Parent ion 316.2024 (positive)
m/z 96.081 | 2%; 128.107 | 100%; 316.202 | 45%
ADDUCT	[M+H]+
FORMULA	C18H25N3O2
FRAGMENTS	128.107 C7H14NO+
SMILES	COC1CC(CN(C)Cc2cc3ccccc3[nH]c2=O)N(C)C1
INSTRUMENT	Bruker timsTOF Pro 2
COLLISION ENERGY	20 eV
CCS	172.3
